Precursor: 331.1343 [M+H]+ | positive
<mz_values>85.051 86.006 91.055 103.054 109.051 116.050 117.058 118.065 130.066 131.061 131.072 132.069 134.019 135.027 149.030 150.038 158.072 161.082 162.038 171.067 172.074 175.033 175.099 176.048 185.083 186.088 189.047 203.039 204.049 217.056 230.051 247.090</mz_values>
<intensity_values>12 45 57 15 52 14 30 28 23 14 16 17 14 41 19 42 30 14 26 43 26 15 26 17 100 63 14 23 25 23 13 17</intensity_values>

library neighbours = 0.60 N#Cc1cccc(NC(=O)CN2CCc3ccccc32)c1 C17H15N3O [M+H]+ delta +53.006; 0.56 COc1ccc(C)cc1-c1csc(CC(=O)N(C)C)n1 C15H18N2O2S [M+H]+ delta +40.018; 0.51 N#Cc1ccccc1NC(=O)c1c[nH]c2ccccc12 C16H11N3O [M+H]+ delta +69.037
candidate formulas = C15H18N6OS (+2.3 ppm), C14H28ClFOS2 (+4.9 ppm), C17H27ClS2 (+8.3 ppm); 61 CHNOPSFCl formulas within 10 ppm
formula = C15H18N6OS
rdbe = 10
smiles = Cc1cc(-c2csc(N3CCOCC3)n2)c(C)n1-c1ncn[nH]1
instrument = Bruker timsTOF Pro 2
collision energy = 60 eV
ccs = 182.1
